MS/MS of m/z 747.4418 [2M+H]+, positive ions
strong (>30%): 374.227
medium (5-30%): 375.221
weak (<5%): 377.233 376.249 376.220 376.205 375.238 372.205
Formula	C21H31N3OS
Fragments	374.227 C21H32N3OS+
Rdbe	8
Instrument	Bruker timsTOF Pro 2
Collision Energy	20 eV
Ccs	280.9
